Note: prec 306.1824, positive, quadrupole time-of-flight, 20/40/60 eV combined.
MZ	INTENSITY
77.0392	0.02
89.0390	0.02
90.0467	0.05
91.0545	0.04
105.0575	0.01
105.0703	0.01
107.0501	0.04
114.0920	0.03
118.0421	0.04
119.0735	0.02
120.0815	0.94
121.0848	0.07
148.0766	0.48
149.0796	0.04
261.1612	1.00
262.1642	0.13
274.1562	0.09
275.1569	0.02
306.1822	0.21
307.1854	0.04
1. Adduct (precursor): [M+H]+
2. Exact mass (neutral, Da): 305.1739
3. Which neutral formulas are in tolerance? C16H23N3O3 (+3.9 ppm), C10H24N7O2P (+7.3 ppm), C11H23F4N3O2 (+8.1 ppm); 17 CHNOPSFCl formulas within 10 ppm
4. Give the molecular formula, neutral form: C16H23N3O3
5. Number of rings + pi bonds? 7
6. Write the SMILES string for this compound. COCC1(C(N)=O)CCCN1Cc1ccc(C(=O)NC)cc1
